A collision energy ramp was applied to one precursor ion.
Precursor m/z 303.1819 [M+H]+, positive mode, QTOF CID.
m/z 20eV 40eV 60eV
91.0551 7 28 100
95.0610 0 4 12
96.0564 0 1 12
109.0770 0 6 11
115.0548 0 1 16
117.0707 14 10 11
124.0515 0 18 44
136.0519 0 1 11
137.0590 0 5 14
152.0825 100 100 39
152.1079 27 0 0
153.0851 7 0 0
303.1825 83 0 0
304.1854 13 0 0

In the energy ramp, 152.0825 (C7H10N3O+) starts as the base peak and 91.0551 (C7H7+) ends as it.
1. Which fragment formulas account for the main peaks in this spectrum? 152.1079 C9H14NO+; 152.0825 C7H10N3O+; 136.0519 C6H6N3O+; 124.0515 C5H6N3O+; 117.0707 C9H9+; 115.0548 C9H7+; 109.0770 C6H9N2+; 96.0564 C4H6N3+
2. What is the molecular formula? C16H22N4O2
3. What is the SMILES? CCc1nn(C)cc1NC(=O)NC(CO)Cc1ccccc1
4. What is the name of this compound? 3-(3-ethyl-1-methyl-1H-pyrazol-4-yl)-1-[(2S)-1-hydroxy-3-phenylpropan-2-yl]urea
